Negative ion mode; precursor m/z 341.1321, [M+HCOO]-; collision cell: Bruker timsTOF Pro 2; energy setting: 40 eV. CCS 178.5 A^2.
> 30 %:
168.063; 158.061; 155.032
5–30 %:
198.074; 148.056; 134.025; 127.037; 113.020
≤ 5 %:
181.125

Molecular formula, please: C15H18F2N2O2. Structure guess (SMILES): C1C(C)C1NC(=O)N1CCOC(c2ccc(F)c(F)c2)C1.
